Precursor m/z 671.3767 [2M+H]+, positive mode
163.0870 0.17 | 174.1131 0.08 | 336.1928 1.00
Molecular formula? C17H25N3O4
Deduce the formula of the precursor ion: C34H51N6O8+
Formula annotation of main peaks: 336.1928 C17H26N3O4+; 174.1131 C8H16NO3+; 163.0870 C9H11N2O+
What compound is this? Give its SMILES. COC(=O)C(O)C1CCN(C(=O)c2n[nH]c3c2CCCCC3)CC1
What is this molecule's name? methyl 2-(1-{1H,4H,5H,6H,7H,8H-cyclohepta[c]pyrazole-3-carbonyl}piperidin-4-yl)-2-hydroxyacetate
Instrument: Bruker timsTOF Pro 2
CE: 20/40/60 eV combined
Collision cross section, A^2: 262.8
